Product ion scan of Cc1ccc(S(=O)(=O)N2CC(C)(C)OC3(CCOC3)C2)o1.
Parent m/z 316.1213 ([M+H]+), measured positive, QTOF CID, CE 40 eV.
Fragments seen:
<5%: 69.034 [C4H5O+] 81.034 [C5H5O+] 82.066 [C5H8N+] 101.006 [C4H5OS+] 123.081 [C8H11O+]
5-30%: 83.050 [C5H7O+] 95.050 [C6H7O+] 97.029 [C5H5O2+] 129.001 [C5H5O2S+] 144.996 [C5H5O3S+] 171.125 [C9H17NO2+]
>30%: 84.081 [C5H10N+]
